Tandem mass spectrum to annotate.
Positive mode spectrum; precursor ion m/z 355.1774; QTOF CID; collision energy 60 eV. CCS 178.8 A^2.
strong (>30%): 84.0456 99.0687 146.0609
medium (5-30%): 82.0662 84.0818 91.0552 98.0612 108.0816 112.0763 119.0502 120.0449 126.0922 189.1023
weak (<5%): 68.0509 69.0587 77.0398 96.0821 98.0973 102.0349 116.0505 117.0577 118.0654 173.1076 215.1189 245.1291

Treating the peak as [M+H]+ leaves a neutral of 355.1774 - 1.0073 = 354.1701 Da.
10 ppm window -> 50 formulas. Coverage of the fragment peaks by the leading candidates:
C16H23FN4O4 -0.6 ppm, 100%
C12H22N10OS +0.7 ppm, 100%
C17H27N2O4P -2.0 ppm, 100%
C19H22N4O3 +2.6 ppm, 100%
Result: C19H22N4O3 (+2.6 ppm, RDBE 11). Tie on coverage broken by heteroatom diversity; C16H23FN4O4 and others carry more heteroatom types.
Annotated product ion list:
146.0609 C9H8NO+, loss of C10H15N3O2
126.0922 C7H12NO+, loss of C12H11N3O2
120.0449 C7H6NO+, loss of C12H17N3O2
112.0763 C6H10NO+, loss of C13H13N3O2
98.0612 C5H8NO+, loss of C14H15N3O2
91.0552 C7H7+, loss of C12H16N4O3
84.0818 C5H10N+, loss of C14H13N3O3
84.0456 C4H6NO+, loss of C15H17N3O2
82.0662 C5H8N+, loss of C14H15N3O3
Suggested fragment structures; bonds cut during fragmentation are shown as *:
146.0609 *CCOc1ccccc1C#N
126.0922 *CCN1CCOC(C)C1*
120.0449 *Oc1ccccc1C#N
112.0763 *CN1CCOC(C)C1*
Everything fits CC1OCCN(CCOc2ccccc2C#N)C1c1nc(C2CC2)no1, a C19H22N4O3 molecule.
